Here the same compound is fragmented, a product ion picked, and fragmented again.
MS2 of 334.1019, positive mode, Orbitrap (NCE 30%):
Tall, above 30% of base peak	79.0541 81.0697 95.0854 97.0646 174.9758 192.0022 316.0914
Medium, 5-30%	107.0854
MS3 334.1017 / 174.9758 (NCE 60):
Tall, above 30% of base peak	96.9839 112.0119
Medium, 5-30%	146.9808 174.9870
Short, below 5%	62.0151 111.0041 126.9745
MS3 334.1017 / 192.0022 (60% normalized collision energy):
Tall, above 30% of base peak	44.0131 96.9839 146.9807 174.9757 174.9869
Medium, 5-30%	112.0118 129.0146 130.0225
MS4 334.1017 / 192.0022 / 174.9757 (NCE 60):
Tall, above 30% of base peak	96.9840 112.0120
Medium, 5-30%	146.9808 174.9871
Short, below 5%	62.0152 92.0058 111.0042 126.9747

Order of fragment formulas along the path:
C15H19ClF2NO3+, minus C8H17NO2 gives C7H2ClF2O+
C15H19ClF2NO3+, minus C8H14O2 gives C7H5ClF2NO+, minus H3N gives C7H2ClF2O+
Q: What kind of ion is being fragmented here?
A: [M+H]+
Q: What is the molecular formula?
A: C15H18ClF2NO3
Q: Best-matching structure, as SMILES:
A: O=C(NC(CCO)C1CCOCC1)c1cc(F)c(F)cc1Cl
